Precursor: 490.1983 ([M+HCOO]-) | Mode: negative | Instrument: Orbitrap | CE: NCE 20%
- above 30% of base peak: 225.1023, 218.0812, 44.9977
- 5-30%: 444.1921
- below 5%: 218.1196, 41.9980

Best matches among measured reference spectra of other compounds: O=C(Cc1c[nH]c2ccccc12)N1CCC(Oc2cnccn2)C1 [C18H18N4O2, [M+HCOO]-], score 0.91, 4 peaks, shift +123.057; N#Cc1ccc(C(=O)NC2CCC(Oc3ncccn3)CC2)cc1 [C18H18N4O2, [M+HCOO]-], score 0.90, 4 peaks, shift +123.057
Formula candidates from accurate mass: C26H27N3O4 (-0.1 ppm), C18H37ClNO7P (+1.1 ppm), C18H31N5O6S (+1.3 ppm), C19H29F6N3S (+3.3 ppm), C11H25F6N9O3 (+3.7 ppm); 74 CHNOPSFCl formulas within 5 ppm
Give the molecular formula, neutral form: C26H27N3O4
What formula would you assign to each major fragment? 444.1921 C26H26N3O4-, 225.1023 C14H13N2O-, 218.0812 C12H12NO3-
Q: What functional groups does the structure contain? lactam; methoxy; urea; benzene ring
Report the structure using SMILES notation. COc1ccc(N2CC(NC(=O)NC(c3ccccc3)c3ccccc3)CC2=O)cc1OC
